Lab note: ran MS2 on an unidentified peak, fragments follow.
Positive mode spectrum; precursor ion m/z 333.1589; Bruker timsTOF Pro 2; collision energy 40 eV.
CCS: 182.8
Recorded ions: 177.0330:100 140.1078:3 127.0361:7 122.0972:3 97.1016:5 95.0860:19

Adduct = [M+H]+
Precursor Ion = C16H21F4N2O+
Formula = C16H20F4N2O
Rdbe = 6
Smiles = NC(=O)C1CCC(CNCc2ccc(F)c(C(F)(F)F)c2)CC1
